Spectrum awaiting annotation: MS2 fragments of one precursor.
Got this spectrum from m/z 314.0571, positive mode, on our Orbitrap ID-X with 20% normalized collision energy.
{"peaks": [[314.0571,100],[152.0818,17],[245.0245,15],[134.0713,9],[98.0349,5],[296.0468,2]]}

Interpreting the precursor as [M+H]+ gives M = 314.0571 - 1.0073, i.e. 313.0498 Da.
Elemental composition C12H13Cl2N5O (+0.3 ppm, RDBE 8), picked from 33 formulas within 5 ppm.
Main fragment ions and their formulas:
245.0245 C10H11Cl2N2O+, loss of C2H3N3
152.0818 C7H10N3O+, loss of C5H4Cl2N2
134.0713 C7H8N3+, loss of C5H6Cl2N2O
98.0349 C3H4N3O+, loss of C9H10Cl2N2
The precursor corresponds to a C12H13Cl2N5O species with structure Clc1cnc(NCC2CCC(c3ncn[nH]3)O2)c(Cl)c1.
